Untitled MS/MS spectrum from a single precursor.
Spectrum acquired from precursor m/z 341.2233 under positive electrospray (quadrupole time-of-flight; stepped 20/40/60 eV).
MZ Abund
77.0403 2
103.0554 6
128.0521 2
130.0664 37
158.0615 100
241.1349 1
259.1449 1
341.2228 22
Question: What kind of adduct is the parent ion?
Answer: [M+H]+
Question: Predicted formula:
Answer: C21H28N2O2
Question: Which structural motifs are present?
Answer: amide, benzene ring, indole, piperidine
Question: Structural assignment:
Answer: c1ccc2c(ccn2C)c1C(=O)N1CCC(OC2CCCCC2)CC1
